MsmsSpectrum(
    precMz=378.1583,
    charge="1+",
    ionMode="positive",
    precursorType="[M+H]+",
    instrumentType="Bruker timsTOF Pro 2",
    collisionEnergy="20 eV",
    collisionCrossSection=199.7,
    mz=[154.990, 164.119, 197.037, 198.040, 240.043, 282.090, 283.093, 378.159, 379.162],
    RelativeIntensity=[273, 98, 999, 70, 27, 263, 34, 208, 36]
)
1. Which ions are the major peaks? 282.090 C14H17ClNO3+, 197.037 C10H10ClO2+, 164.119 C9H14N3+, 154.990 C7H4ClO2+
2. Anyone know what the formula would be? C19H24ClN3O3
3. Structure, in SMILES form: Cc1nn(C)cc1C1OCCC1NC(=O)c1ccc(OC(C)C)cc1Cl
